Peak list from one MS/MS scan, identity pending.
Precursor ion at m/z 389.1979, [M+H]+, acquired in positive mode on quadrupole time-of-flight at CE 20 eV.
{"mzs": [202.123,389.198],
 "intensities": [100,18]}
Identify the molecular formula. C23H24N4O2
Give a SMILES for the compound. O=C(Nc1cnn(CC2CCCCN2C(=O)c2ccccc2)c1)c1ccccc1
